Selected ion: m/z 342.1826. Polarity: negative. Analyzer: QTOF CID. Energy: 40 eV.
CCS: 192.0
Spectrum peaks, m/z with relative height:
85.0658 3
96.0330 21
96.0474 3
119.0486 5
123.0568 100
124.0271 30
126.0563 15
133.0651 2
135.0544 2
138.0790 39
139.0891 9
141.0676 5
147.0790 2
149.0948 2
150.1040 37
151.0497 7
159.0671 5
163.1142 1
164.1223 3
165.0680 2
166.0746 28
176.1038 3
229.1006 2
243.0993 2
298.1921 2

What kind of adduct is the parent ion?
[M-H]-
Which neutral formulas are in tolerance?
C19H25N3O3 (+0.8 ppm), C9H23F2N9O3 (+2.0 ppm), C15H29F3NO2P (+3.1 ppm), C17H24F3N3O (+8.0 ppm); 38 CHNOPSFCl formulas within 10 ppm
Elemental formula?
C19H25N3O3
Report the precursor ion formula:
C19H24N3O3-
Formula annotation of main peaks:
166.0746 C8H10N2O2-, 150.1040 C8H12N3-, 138.0790 C7H10N2O-, 124.0271 C5H4N2O2-, 123.0568 C6H7N2O-
Elucidated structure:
c1(OC)ccc(C2CCN(C(=O)Nc3c(C)noc3C(C)C)C2)cc1
Q: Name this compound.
3-(4-methoxyphenyl)-N-[3-methyl-5-(propan-2-yl)-1,2-oxazol-4-yl]pyrrolidine-1-carboxamide
